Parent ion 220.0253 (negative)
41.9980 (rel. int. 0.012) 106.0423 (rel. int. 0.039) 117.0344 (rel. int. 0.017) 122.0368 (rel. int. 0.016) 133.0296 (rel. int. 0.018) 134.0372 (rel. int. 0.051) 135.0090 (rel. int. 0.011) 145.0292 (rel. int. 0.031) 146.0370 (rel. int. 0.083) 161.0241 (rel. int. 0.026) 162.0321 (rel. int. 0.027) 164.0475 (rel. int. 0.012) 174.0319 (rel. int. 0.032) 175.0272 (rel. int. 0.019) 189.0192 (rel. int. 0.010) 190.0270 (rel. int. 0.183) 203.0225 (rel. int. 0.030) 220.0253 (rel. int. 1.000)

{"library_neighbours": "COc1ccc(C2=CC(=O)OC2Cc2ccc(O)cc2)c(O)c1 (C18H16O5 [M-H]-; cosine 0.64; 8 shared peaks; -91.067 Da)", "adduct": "[M-H]-", "formula": "C10H7NO5", "precursor_ion": "C10H6NO5-", "fragments": "203.0225 C10H5NO4-, 190.0270 C10H6O4-, 174.0319 C10H6O3-, 146.0370 C9H6O2-, 145.0292 C9H5O2-, 134.0372 C8H6O2-", "class": "Phenylpropanoids and polyketides / Coumarins and derivatives", "name": "7-Hydroxy-4-methyl-8-nitrocoumarin", "smiles": "O=[N+]([O-])c1c(O)ccc2c(C)cc(=O)oc12", "instrument": "Orbitrap ID-X, MSn scans merged into one pseudo-MS2", "collision_energy": "merged NCE 20/40/45/60"}
